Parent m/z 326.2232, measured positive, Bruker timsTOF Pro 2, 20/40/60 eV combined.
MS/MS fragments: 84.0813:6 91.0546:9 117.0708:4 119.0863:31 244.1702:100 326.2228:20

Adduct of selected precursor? [M+H]+. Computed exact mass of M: 325.2154. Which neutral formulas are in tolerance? C12H29ClFN7 (+0.7 ppm), C20H27N3O (+1.6 ppm), C17H28FN3O2 (-1.9 ppm), C16H33ClFNO2 (-7.6 ppm), C14H32ClN3O3 (+8.3 ppm); 16 CHNOPSFCl formulas within 10 ppm. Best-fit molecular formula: C20H27N3O. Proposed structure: CCc1ccc(CCC(=O)N2CCCC2Cn2ccnc2C)cc1.
